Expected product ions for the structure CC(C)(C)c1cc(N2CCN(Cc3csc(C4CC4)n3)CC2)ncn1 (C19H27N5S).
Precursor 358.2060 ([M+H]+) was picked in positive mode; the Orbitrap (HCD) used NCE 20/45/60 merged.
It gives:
358.2056 | 100; 219.1606 | 4; 204.1496 | 3; 178.1338 | 30; 165.1258 | 3; 164.1180 | 2; 163.1102 | 8; 138.0369 | 65; 137.1071 | 2; 70.9947 | 17; 68.0491 | 5
